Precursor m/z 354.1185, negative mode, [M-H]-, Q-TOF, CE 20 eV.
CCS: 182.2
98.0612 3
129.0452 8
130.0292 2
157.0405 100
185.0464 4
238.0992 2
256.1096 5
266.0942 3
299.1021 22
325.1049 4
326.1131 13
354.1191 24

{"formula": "C15H16F3N5O2", "fragments": "185.0464 C9H5N4O-", "rdbe": "9", "groups": "amide; benzene ring; morpholine; trifluoromethyl", "smiles": "O=C(Cc1ccc(-n2cnnn2)cc1)N1CCOC(C(F)(F)F)C1C"}
